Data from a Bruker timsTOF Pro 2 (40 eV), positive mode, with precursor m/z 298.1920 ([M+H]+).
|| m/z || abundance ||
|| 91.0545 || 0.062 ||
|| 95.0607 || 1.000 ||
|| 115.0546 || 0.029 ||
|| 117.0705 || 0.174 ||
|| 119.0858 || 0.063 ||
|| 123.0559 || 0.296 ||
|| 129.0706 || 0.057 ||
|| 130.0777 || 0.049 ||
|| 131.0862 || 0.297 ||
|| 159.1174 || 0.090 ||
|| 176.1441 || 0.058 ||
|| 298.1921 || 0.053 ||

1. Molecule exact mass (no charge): 297.1841
2. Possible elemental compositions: C18H23N3O (+2.1 ppm), C8H21F2N9O (+3.4 ppm), C17H28ClNO (-4.1 ppm), C12H25F2N3O3 (-5.6 ppm); 15 CHNOPSFCl formulas within 10 ppm
3. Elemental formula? C18H23N3O
4. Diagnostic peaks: 91.0545 = benzyl/tropylium
5. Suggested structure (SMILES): CCc1ccc(C2CCN(C(=O)Cc3cnn(C)c3)C2)cc1
6. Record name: 1-[3-(4-ethylphenyl)pyrrolidin-1-yl]-2-(1-methyl-1H-pyrazol-4-yl)ethan-1-one
